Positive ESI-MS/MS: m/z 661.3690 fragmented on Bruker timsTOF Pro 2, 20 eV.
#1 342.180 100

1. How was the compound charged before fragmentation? [2M+Na]+
2. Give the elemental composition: C17H25N3O3
